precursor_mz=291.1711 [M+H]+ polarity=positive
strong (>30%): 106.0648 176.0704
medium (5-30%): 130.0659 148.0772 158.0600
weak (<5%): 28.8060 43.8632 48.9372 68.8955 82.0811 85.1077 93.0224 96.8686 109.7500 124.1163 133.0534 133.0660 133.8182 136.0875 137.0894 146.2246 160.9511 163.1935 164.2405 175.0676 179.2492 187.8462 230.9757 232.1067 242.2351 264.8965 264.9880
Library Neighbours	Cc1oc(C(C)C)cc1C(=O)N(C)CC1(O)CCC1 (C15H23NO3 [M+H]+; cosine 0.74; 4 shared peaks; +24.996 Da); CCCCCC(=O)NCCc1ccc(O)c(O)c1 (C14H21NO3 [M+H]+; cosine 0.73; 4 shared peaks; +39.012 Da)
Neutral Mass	290.1630
Formula	C16H22N2O3
Smiles	CC(=O)NCc1ccc(C(=O)NC2COCC2(C)C)cc1
Instrument	Bruker timsTOF Pro 2
Collision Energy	40 eV
Ccs	242.4
